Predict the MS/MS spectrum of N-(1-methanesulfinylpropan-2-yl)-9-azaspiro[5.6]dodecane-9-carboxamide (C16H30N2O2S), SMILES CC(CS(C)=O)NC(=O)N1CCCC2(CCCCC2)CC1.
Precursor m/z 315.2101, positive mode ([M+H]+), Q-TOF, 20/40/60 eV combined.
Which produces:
Large, > 30 %: 194.154 [C12H20NO+]	251.213 [C15H27N2O+]
Medium, 5–30 %: 95.086 [C7H11+]	109.102 [C8H13+]	168.175 [C11H22N+]	297.200 [C16H29N2OS+]	315.210 [C16H31N2O2S+]
Small, ≤ 5 %: 81.070 [C6H9+]
Ion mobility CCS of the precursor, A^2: 176.8
